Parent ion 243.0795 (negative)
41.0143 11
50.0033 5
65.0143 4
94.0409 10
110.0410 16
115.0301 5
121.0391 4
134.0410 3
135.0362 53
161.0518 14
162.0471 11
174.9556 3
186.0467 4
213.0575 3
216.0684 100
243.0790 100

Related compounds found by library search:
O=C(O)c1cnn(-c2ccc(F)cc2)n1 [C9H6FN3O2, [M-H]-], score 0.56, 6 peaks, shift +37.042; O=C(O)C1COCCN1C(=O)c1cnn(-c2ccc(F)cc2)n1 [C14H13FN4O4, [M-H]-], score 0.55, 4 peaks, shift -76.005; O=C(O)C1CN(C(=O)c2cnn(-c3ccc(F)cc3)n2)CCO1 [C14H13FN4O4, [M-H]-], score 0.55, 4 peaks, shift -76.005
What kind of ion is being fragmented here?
[M-H]-
Exact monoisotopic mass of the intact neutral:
244.0873
Neutral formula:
C11H9FN6
Substructure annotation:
aniline nitrogen; benzene ring; pyrazole; pyrimidine; aryl fluoride
Proposed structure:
Nc1ncnc2n[nH]c(Nc3ccc(F)cc3)c12
Instrument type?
Orbitrap ID-X, MSn scans merged into one pseudo-MS2
CE:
merged NCE 20/40/45/60
